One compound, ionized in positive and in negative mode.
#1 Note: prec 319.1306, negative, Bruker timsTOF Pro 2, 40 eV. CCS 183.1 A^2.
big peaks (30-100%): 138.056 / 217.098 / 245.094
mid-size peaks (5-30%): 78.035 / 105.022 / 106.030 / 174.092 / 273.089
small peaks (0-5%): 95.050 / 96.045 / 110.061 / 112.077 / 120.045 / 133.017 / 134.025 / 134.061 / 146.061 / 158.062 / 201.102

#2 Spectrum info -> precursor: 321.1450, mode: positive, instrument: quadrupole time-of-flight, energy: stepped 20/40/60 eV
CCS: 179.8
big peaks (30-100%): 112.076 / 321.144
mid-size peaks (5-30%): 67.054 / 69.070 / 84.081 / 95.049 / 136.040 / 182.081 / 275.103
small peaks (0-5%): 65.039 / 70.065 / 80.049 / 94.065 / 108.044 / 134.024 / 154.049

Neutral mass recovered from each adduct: 320.1379 from 319.1306 as [M-H]-, 320.1377 from 321.1450 as [M+H]+.
What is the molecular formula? C16H20N2O5. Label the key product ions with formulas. from the [M-H]- precursor, 273.089 C14H13N2O4-; 245.094 C13H13N2O3-; 217.098 C12H13N2O2-; 138.056 C7H8NO2-; 106.030 C6H4NO-. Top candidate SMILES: c1c(NC(=O)C2CCCCC(=O)N2)ccc(O)c1C(=O)OCC. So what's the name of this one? ethyl 2-hydroxy-5-(7-oxoazepane-2-amido)benzoate.
